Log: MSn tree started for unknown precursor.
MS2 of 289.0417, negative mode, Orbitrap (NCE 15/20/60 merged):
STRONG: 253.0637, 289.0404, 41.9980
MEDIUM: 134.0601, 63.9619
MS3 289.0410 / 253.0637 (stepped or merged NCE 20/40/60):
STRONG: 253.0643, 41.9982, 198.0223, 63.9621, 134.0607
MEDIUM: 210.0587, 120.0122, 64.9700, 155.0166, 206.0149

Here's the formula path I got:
C11H14ClN2O3S-, minus ClH gives C11H13N2O3S-
adduct: [M+Cl]-
formula: C11H14N2O3S
smiles: Cc1ccc(S(=O)(=O)NC2CC2)cc1C(N)=O
